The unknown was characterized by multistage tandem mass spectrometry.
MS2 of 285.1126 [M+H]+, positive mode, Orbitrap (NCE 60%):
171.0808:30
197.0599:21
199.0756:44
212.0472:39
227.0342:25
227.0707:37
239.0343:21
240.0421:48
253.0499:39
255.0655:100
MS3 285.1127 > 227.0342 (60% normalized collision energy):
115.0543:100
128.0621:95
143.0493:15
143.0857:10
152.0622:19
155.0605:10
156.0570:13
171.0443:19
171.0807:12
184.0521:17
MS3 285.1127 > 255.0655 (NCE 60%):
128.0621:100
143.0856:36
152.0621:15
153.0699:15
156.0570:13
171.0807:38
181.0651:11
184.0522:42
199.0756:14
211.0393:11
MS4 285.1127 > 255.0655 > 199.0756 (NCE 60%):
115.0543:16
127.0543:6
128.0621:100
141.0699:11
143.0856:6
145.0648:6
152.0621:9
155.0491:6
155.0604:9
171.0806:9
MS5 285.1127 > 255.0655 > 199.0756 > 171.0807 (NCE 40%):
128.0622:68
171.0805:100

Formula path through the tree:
C17H17O4+ -(C4H10)-> C13H7O4+
C17H17O4+ -(C2H6)-> C15H11O4+ -(C2O2)-> C13H11O2+ -(CO)-> C12H11O+
- Top-ranked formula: C17H16O4
- Any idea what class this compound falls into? Phenylpropanoids and polyketides > Coumarins and derivatives > Furanocoumarins
- Which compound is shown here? Benahorin
- Putative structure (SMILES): C(C)(C)(C=C)c1c2ccoc2c(OC)c2oc(=O)ccc12
- List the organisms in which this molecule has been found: Ruta pinnata
